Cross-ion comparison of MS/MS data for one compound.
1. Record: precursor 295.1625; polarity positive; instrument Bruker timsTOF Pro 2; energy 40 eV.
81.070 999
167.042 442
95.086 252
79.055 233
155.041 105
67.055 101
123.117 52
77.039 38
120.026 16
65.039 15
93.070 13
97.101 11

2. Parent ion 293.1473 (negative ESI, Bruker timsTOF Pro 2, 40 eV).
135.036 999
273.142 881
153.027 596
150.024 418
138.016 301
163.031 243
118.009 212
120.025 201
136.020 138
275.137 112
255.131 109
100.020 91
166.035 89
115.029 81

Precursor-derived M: 294.1552 from 295.1625 as [M+H]+, 294.1546 from 293.1473 as [M-H]-.
Formula: C16H20F2N2O
Fragments: from the [M-H]- precursor, 273.142 C16H18FN2O-; 153.027 C7H3F2N2-; 138.016 C7H2F2N-; 135.036 C7H4FN2-; 118.009 C7HFN-
Smiles: N#Cc1cc(F)c(NCC2(CCO)CCCCC2)c(F)c1
